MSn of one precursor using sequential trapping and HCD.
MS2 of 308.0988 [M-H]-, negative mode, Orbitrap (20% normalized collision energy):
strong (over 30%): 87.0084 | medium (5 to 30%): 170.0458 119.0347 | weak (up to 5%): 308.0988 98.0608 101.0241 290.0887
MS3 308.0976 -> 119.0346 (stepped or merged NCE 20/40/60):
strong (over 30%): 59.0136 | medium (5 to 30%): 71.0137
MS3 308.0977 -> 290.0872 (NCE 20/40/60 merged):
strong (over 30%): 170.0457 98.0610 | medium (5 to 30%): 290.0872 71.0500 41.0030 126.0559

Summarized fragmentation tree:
C11H18NO9- -(C7H11NO5)-> C4H7O4-
C11H18NO9- -(H2O)-> C11H16NO8-
Formula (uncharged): C11H19NO9
Canonical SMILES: CC(=O)NC1C(O)CC(O)(C(=O)O)OC1C(O)C(O)CO
Name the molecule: N-acetylneuraminic acid
